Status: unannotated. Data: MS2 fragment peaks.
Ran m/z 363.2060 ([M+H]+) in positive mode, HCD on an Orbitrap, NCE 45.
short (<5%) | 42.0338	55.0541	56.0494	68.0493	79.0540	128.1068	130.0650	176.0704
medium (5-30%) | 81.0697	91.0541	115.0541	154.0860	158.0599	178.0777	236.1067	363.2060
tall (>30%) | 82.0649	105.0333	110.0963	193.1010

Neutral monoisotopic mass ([M+H]+): 363.2060 - 1.0073 = 362.1987 Da
Mass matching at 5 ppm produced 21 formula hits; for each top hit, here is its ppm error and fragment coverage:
C13H24F2N8O2 -0.8 ppm, 90%
C23H26N2O2 -1.9 ppm, 100%
C14H28FN6O2P -2.3 ppm, 93%
C16H23FN8O +2.3 ppm, 95%
The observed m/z 154.0860 matches C8H12NO2+, which is contained in C23H26N2O2 and absent from C16H23FN8O.
Formula C23H26N2O2 matches the most product ion signal (-1.9 ppm, 12 rings plus double bonds).
Candidate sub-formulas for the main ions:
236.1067 C16H14NO+, loss of C7H13NO
193.1010 C15H13+, loss of C8H14N2O2
115.0541 C9H7+, loss of C14H20N2O2
110.0963 C7H12N+, loss of C16H15NO2
91.0541 C7H7+, loss of C16H20N2O2; benzyl/tropylium
82.0649 C5H8N+, loss of C18H19NO2
81.0697 C6H9+, loss of C17H18N2O2
The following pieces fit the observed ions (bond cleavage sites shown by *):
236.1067 *C(=O)N1CCc2ccccc2C1c1ccccc1
193.1010 *CCc1ccccc1C(*)c1ccccc1
110.0963 *C1CN2CCC1CC2
82.0649 *C1CCN(*)CC1
What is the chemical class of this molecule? Tetrahydroisoquinolines / 1-phenyltetrahydroisoquinolines
The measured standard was Solifenacin (C23H26N2O2), SMILES O=C(OC1CN2CCC1CC2)N1CCc2ccccc2C1c1ccccc1.
